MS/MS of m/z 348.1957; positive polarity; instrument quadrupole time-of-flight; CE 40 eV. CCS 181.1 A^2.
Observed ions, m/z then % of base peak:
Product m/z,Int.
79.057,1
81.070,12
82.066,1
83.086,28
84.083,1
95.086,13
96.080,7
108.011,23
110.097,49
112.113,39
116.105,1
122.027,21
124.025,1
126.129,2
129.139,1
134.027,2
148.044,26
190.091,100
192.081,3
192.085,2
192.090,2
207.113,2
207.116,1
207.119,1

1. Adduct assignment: [M+H]+
2. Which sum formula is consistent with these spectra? C15H29N3O4S
3. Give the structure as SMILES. CCC1CN(S(C)(=O)=O)CCC1NC(=O)NC1CCC(O)CC1
4. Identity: 3-(3-ethyl-1-methanesulfonylpiperidin-4-yl)-1-[(1r,4r)-4-hydroxycyclohexyl]urea
